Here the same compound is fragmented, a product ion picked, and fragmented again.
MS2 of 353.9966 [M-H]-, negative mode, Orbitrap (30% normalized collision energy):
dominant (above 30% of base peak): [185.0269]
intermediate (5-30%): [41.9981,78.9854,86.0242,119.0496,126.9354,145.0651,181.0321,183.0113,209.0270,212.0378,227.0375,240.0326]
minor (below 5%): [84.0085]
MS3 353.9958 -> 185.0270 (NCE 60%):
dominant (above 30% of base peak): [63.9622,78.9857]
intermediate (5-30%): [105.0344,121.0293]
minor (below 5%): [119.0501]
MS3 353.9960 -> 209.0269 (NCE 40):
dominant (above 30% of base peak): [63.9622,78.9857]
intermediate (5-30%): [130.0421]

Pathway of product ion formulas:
C12H14Cl2NO5S- -(C4H5Cl2NO2)-> C8H9O3S-
C12H14Cl2NO5S- -(C2H5Cl2NO2)-> C10H9O3S-
Assigned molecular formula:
C12H15Cl2NO5S
What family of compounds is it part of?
Benzene and substituted derivatives / Benzenesulfonyl compounds
Annotated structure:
CS(=O)(=O)c1ccc(C(O)C(CO)NC(=O)C(Cl)Cl)cc1
What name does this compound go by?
thiamphenicol
